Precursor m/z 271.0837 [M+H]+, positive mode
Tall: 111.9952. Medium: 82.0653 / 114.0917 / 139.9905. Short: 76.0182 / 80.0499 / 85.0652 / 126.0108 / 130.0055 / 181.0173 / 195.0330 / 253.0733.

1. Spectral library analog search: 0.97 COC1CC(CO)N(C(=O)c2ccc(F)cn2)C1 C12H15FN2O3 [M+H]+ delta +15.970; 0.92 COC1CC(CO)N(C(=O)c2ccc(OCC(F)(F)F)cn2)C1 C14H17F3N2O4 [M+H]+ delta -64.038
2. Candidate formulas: C12H15ClN2O3 (-2.6 ppm), C9H16ClFN2O4 (-6.8 ppm), C8H10F4N4O2 (+9.0 ppm), C11H20Cl2O3 (-9.4 ppm), C10H16F2O4S (+9.9 ppm); 31 CHNOPSFCl formulas within 10 ppm
3. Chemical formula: C12H15ClN2O3
4. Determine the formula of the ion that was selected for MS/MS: C12H16ClN2O3+
5. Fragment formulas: 139.9905 C6H3ClNO+, 111.9952 C5H3ClN+, 82.0653 C5H8N+
6. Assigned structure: COC1CC(CO)N(C(=O)c2ccc(Cl)cn2)C1
7. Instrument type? Bruker timsTOF Pro 2
8. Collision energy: 40 eV
9. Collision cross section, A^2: 157.7
